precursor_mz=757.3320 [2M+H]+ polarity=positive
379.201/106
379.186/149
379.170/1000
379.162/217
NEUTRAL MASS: 378.1613
FORMULA: C19H26N2O4S
INSTRUMENT: Bruker timsTOF Pro 2
COLLISION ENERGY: 20 eV
